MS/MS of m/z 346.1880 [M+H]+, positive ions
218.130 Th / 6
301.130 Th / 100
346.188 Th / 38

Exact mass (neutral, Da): 345.1801. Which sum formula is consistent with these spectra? C17H23N5O3. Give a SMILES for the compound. CCn1cc(OC2CN(c3ccc(C(=O)N(C)C)cn3)CC2O)cn1. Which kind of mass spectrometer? Bruker timsTOF Pro 2. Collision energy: 20 eV. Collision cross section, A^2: 193.7.
